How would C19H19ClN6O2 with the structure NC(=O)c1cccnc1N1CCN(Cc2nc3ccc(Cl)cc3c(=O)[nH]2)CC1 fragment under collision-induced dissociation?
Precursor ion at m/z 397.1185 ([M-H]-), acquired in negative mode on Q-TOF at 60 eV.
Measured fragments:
93.046 (7), 118.041 (4), 119.060 (6), 149.999 (8), 156.033 (3), 169.028 (3), 177.993 (6), 179.001 (7), 191.002 (6), 192.010 (100), 197.059 (4), 208.029 (9), 218.013 (17), 220.028 (7), 232.028 (3), 234.044 (8)
